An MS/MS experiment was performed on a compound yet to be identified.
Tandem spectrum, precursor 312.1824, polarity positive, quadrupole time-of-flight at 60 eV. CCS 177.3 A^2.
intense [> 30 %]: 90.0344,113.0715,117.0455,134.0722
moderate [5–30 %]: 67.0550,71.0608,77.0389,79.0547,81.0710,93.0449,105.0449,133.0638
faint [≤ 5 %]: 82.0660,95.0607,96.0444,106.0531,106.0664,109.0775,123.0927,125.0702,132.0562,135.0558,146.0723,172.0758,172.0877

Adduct [M+H]+ -> M = 312.1824 - 1.0073 = 311.1751 Da
10 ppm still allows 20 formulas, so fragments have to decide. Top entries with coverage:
C17H21N5O +1.6 ppm, 100%
C14H22FN5O2 -2.0 ppm, 99%
C15H26N3O2P -3.7 ppm, 98%
C16H26ClN3O -4.2 ppm, 71%
C14H25N5OS -9.2 ppm, 99%
Fragment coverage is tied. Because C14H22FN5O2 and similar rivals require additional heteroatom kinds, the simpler C17H21N5O is chosen (+1.6 ppm; RDBE 10).
Interpretation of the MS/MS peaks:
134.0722 C7H8N3+, loss of C10H14N2O
117.0455 C7H5N2+, loss of C10H17N3O
113.0715 C5H9N2O+, loss of C12H13N3
90.0344 C6H4N+, loss of C11H18N4O
81.0710 C6H9+, loss of C11H13N5O
79.0547 C6H7+, loss of C11H15N5O
77.0389 C6H5+, loss of C11H17N5O
71.0608 C3H7N2+, loss of C14H15N3O
67.0550 C5H7+, loss of C12H15N5O
Fragmentation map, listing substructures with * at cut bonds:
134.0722 *Nc1ccc(C#N)c(C)n1
117.0455 *c1ccc(C#N)c(C)n1
113.0715 *Cc1nnc(CC)o1
90.0344 *c1ccc(*)c(C)n1
Record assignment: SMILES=CCc1nnc(CC2CCC(Nc3ccc(C#N)c(C)n3)C2)o1; formula=C17H21N5O
